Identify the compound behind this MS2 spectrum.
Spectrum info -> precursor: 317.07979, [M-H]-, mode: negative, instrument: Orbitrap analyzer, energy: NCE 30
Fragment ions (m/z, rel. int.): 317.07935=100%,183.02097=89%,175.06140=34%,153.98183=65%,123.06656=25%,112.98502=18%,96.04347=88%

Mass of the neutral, [M-H]- basis: 317.07979 + 1.0073 = 318.0871 Da
Neutral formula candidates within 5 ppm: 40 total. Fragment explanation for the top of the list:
C8H20ClFN6S2 +2.3 ppm, 87%
C14H15N4O3P -3.5 ppm, 94%
C15H15ClN4O2 -4.0 ppm, 94%
C15H15ClN4O2 and C14H15N4O3P explain the fragments about equally well. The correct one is C15H15ClN4O2 (-4.0 ppm, RDBE 10).
Consistent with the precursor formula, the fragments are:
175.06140 C8H7N4O-, loss of C7H7ClO
96.04347 C3H4N4-, loss of C12H10ClO2
Interpreted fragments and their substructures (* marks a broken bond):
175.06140 *c1ccc(CNc2n[nH]c(C)n2)o1
96.04347 *Nc1n[nH]c(C)n1
Identity: N-{[5-(3-chloro-4-methoxyphenyl)-2-furyl]methyl}-N-(5-methyl-1H-1,2,4-triazol-3-yl)amine, C15H15ClN4O2, structure COc1ccc(-c2ccc(CNc3n[nH]c(C)n3)o2)cc1Cl.
